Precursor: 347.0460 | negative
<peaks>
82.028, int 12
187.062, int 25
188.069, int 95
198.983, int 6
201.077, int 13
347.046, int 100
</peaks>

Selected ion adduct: [M-H]-. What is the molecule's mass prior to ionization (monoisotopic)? 348.0545. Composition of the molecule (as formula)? C16H14Cl2N4O. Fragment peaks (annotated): 201.077 C10H9N4O-; 188.069 C9H8N4O-; 187.062 C9H7N4O-. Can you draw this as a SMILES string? Clc1cccc(Cl)c1COc1cccc(CNc2ncn[nH]2)c1. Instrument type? Orbitrap ID-X. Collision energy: NCE 20%.
